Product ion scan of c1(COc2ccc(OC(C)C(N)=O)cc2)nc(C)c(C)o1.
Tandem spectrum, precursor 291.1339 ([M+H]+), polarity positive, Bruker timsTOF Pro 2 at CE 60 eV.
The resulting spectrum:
68.0498 | 38% C4H6N+; 69.0337 | 25%; 70.0416 | 4%; 77.0387 | 4% C6H5+; 82.0657 | 15% C5H8N+; 107.0495 | 8% C7H7O+; 110.0605 | 90% C6H8NO+; 111.0682 | 100% C6H9NO+.
